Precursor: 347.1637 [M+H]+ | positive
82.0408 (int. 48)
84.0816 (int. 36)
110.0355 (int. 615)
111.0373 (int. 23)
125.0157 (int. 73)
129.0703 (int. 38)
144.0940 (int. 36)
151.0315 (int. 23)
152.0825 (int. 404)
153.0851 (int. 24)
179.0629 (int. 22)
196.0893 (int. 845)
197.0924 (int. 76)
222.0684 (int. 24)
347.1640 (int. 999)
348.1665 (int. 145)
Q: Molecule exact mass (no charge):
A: 346.1560
Q: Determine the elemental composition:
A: C18H23ClN4O
Q: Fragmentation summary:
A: 196.0893 C11H15ClN+; 152.0825 C7H10N3O+; 125.0157 C7H6Cl+; 110.0355 C4H4N3O+; 82.0408 C3H4N3+
Q: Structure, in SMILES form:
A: CC(C)n1ccc(NC(=O)N2CCC(c3cccc(Cl)c3)CC2)n1
Q: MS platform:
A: Bruker timsTOF Pro 2
Q: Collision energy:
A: stepped 20/40/60 eV
Q: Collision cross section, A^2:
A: 192.1
